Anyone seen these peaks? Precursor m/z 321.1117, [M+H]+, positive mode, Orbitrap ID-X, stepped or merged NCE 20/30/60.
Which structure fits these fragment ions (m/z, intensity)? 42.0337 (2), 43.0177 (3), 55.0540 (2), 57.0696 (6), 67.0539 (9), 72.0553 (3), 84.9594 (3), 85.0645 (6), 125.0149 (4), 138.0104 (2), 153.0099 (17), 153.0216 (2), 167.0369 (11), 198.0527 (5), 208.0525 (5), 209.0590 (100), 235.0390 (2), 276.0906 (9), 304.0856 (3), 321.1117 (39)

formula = C15H17ClN4O2
groups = amide; benzene ring; aryl chloride
smiles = Cn1nc(-c2ccccc2Cl)nc1NC(=O)C1CCOCC1
